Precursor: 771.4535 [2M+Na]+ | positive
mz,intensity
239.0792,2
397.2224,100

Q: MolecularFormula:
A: C20H30N4O3
Q: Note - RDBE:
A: 8
Q: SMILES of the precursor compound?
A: CC1(C)CN(C(=O)NCCN2CCc3ccccc3C2=O)CCN1CCO
Q: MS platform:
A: Bruker timsTOF Pro 2
Q: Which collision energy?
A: 40 eV
Q: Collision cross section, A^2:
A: 284.2
